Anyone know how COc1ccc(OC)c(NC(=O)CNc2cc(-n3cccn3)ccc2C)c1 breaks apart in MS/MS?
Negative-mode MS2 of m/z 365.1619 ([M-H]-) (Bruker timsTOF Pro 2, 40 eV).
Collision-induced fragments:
#m/z (Th),relative abundance
184.0883,45
182.0711,93
164.0352,199
157.0770,128
152.0730,60
149.0119,495
137.0484,967
122.0252,1000
CCS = 196.9
